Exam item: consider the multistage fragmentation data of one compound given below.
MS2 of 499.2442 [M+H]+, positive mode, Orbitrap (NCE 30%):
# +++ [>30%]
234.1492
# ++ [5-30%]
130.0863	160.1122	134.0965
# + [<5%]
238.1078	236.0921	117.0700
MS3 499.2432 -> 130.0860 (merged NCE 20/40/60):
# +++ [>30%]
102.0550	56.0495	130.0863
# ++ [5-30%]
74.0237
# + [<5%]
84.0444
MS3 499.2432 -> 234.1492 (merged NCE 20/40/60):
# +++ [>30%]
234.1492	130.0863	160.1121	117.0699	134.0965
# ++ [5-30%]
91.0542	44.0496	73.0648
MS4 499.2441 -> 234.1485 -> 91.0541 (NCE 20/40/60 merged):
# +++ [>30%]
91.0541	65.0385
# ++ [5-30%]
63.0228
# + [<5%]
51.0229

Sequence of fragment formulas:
C27H35N2O7+ -(C21H23NO5)-> C6H12NO2+
C27H35N2O7+ -(C13H15NO5)-> C14H20NO2+ -(C7H13NO2)-> C7H7+
1. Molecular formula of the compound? C27H34N2O7
2. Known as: Moexipril
3. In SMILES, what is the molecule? CCOC(=O)C(CCc1ccccc1)NC(C)C(=O)N1Cc2cc(OC)c(OC)cc2CC1C(=O)O
